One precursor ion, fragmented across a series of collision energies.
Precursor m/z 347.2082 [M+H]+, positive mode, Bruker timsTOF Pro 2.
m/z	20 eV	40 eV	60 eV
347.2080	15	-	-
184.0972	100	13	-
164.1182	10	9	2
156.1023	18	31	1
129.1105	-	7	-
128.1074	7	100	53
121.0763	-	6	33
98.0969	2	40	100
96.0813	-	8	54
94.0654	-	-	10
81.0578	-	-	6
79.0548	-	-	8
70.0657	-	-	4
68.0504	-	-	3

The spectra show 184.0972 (C9H14NO3+) as the strongest signal at low energy, with 98.0969 (C6H12N+) taking its place at high energy.
FRAGMENTS: 184.0972 C9H14NO3+; 156.1023 C8H14NO2+; 128.1074 C7H14NO+; 121.0763 C7H9N2+; 98.0969 C6H12N+; 96.0813 C6H10N+
FORMULA: C18H26N4O3
SMILES: COC1CCCCN(CC(=O)N2CCN(c3ccccn3)CC2)C1=O
